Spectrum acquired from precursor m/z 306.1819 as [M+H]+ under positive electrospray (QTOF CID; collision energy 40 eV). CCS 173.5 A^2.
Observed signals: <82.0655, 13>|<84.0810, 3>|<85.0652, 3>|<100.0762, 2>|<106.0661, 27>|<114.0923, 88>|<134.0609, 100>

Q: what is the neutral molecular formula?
C16H23N3O3
Functional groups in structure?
amide, methoxy, pyridine, pyrrolidine
Identify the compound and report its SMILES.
CNC(=O)C1(COC)CCCN1C(=O)Cc1cccnc1C
